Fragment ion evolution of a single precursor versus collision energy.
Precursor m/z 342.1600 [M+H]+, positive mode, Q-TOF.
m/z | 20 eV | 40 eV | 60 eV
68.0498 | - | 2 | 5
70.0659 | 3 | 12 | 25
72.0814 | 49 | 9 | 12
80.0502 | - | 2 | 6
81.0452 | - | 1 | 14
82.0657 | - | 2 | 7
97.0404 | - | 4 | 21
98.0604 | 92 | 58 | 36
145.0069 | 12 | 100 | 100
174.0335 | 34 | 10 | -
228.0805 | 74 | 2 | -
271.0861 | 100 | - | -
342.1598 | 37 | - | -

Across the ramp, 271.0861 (C10H15N4O3S+) is the base peak at the low end and 145.0069 (C4H5N2O2S+) at the high end.
What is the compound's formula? C14H23N5O3S
In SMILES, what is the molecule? C=CCN(C)C(=O)NC1CCN(S(=O)(=O)c2cnn(C)c2)CC1
